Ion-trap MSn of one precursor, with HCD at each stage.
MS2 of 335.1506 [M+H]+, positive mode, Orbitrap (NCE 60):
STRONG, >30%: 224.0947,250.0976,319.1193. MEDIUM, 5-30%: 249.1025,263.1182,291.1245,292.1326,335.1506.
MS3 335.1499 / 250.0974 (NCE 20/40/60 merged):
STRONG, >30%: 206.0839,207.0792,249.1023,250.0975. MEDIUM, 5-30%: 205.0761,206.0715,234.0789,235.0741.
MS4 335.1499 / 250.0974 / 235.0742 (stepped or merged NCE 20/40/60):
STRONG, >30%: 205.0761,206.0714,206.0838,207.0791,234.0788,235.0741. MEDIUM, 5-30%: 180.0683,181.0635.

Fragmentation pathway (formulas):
C19H19N4O2+, minus C4H7NO gives C15H12N3O+, minus CH3 gives C14H9N3O+
{"formula": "C19H18N4O2", "smiles": "COc1ccc(-c2nc3ccc(C4=NNC(=O)CC4C)cc3[nH]2)cc1", "name": "pimobendan"}
